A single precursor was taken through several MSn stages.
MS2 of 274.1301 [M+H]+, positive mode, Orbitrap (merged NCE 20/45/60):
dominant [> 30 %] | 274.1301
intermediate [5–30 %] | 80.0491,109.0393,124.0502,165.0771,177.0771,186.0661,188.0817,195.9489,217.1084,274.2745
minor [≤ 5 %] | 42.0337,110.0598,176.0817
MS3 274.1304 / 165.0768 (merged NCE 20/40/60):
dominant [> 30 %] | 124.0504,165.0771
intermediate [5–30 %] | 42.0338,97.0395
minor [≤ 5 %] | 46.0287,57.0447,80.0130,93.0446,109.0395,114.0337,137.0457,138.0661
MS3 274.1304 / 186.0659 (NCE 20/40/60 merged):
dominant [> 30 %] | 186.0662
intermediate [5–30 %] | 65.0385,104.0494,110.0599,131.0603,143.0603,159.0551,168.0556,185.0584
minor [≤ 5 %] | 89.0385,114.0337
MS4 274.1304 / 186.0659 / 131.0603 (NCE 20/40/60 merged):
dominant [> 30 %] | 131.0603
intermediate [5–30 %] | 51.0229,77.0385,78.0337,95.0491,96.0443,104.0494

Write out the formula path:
C13H16N5O2+, minus C6H7NO gives C7H9N4O+
C13H16N5O2+, minus C3H8N2O gives C10H8N3O+, minus C2HNO gives C8H7N2+
Formula: C13H15N5O2
Smiles: Cc1noc2ncnc(N3CCC4(CNC(=O)C4)C3)c12
